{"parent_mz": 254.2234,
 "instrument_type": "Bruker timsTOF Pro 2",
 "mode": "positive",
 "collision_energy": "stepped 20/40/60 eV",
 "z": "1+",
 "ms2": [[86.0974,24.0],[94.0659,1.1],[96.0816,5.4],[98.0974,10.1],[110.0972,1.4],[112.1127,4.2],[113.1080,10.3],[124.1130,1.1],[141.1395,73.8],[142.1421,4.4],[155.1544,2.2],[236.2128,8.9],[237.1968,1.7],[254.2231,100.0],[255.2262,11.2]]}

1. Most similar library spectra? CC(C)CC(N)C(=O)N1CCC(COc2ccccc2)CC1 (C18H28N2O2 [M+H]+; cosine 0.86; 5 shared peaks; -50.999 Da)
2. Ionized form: [M+H]+
3. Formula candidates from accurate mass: C14H27N3O (+2.8 ppm), C7H24FN9 (+8.9 ppm)
4. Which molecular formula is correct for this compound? C14H27N3O
5. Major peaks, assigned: 141.1395 C8H17N2+; 113.1080 C6H13N2+; 86.0974 C5H12N+
6. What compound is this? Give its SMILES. CCCCC(N)C(=O)N1CCC2CCC(C1)N2C
